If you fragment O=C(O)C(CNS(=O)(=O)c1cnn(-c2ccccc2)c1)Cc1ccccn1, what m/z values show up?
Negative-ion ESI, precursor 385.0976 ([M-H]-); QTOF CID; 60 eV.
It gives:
|Product m/z|Rel. Int.|Ion|
|:---|:---|:---|
|143.0615|100|C9H7N2-|
|77.9649|37|NO2S-|
|92.0502|35|C6H6N-|
|116.0511|14|C8H6N-|
|141.0462|10|C9H5N2-|
|147.0568|7||
CCS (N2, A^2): 187.5
